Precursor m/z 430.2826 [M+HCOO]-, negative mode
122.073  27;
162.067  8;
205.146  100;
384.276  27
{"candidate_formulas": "C22H35N5O (+0.6 ppm), C22H43NS2 (+1.8 ppm), C19H36FN5O2 (-2.4 ppm), C21H40ClN3O (-4.1 ppm); 12 CHNOPSFCl formulas within 10 ppm", "formula": "C22H35N5O", "fragments": "384.276 C22H34N5O-, 205.146 C11H17N4-, 122.073 C6H8N3-", "smiles": "CCc1cc(N2CCC(NC(=O)NC3CCCCC34CCCC4)CC2)ncn1", "instrument": "Bruker timsTOF Pro 2", "collision_energy": "40 eV", "ccs": "218.1"}
